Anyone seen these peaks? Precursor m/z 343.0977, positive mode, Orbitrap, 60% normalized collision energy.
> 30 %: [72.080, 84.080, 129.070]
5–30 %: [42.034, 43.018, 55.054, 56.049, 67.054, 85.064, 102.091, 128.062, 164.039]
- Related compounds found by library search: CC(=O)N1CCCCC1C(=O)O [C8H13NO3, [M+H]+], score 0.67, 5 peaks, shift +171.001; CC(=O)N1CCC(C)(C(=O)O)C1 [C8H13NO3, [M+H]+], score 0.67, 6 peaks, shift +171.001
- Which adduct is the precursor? [M+H]+
- Candidate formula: C16H20Cl2N2O2
- Proposed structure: CC1OCCC1NC(=O)NC1CC(c2ccc(Cl)c(Cl)c2)C1
